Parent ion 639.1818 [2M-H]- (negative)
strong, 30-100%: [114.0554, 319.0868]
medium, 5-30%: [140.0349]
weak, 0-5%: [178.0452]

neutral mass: 320.0943
formula: C14H16N4O3S
smiles: O=C(Nc1ccnn1Cc1cccs1)NC1CC(C(=O)O)C1
instrument: Bruker timsTOF Pro 2
collision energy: 20/40/60 eV combined
ccs: 256.3
